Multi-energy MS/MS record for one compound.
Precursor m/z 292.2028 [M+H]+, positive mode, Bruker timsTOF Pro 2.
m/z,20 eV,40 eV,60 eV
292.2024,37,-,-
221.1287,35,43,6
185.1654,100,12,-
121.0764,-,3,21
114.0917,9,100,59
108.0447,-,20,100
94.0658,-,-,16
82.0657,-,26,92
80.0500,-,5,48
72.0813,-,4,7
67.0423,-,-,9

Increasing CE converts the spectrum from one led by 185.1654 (C10H21N2O+) to one led by 108.0447 (C6H6NO+).
Fragments	221.1287 C12H17N2O2+; 185.1654 C10H21N2O+; 121.0764 C7H9N2+; 114.0917 C6H12NO+; 108.0447 C6H6NO+; 94.0658 C6H8N+; 82.0657 C5H8N+; 80.0500 C5H6N+
Formula	C16H25N3O2
Smiles	COC1CC(CN2CCCC2)N(C(=O)c2[nH]ccc2C)C1
